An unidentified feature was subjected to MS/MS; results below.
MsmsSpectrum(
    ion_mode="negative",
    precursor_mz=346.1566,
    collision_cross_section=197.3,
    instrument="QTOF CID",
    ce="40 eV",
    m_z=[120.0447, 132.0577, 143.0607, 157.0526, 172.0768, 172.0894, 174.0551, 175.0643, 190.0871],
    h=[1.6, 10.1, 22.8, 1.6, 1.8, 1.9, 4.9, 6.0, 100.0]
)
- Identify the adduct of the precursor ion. [M-H]-
- So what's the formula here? C21H21N3O2
- Annotation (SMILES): COc1ccc(C2CC2C(=O)NCc2ncc(-c3ccccc3)[nH]2)cc1
